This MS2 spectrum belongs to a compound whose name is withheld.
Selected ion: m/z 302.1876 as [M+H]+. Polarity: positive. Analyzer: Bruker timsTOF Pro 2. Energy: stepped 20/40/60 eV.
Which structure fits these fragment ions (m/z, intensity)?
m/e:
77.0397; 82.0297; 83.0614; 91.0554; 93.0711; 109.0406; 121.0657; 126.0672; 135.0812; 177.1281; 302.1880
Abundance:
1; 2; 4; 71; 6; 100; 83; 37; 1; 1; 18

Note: [M+H]+ assumed; M = 302.1876 - 1.0073 = 301.1803 Da.
Taking C17H23N3O2 from the 17 candidates at 10 ppm (+4.3 ppm error, RDBE 8).
Product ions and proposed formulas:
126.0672 C5H8N3O+, loss of C12H16O
121.0657 C8H9O+, loss of C9H15N3O
109.0406 C5H5N2O+, loss of C12H19NO
93.0711 C7H9+, loss of C10H15N3O2
91.0554 C7H7+, loss of C10H17N3O2; benzyl/tropylium
83.0614 C4H7N2+, loss of C13H17NO2
Name: N-[1-(2-methoxyphenyl)-3-methylbutan-2-yl]-1-methyl-1H-pyrazole-4-carboxamide; Formula: C17H23N3O2; SMILES: COc1ccccc1CC(NC(=O)c1cnn(C)c1)C(C)C
